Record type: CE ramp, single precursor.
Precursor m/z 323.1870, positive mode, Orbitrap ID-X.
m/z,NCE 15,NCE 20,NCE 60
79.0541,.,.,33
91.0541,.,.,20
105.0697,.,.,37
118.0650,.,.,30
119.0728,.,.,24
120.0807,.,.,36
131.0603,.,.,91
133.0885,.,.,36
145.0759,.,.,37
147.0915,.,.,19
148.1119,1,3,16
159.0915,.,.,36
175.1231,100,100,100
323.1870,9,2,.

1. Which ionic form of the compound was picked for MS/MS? [M+H]+
2. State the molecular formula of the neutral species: C19H22N4O
3. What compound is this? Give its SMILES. CCN(CC)c1ccc(C=Nn2c(C)cc(C)c(C#N)c2=O)cc1
